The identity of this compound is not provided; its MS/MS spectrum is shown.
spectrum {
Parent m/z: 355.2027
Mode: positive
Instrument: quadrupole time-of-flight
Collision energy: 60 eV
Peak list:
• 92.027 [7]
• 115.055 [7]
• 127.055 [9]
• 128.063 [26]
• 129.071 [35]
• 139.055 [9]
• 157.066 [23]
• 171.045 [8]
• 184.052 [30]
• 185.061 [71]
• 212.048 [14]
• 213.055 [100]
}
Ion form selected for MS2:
[M+H]+
Provide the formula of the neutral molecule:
C21H26N2O3
In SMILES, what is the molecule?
CCOc1ccccc1Oc1ccccc1C(=O)N1CCC(NC)CC1
